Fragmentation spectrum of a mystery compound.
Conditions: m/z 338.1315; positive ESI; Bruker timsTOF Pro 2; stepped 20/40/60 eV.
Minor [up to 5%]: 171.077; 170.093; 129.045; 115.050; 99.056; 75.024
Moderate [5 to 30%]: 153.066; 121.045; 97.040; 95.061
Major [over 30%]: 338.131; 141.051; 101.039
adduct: [M+H]+
formula: C16H17F2N3O3
smiles: Cc1noc(COC2CN(C(=O)C(C)c3c(F)cccc3F)C2)n1
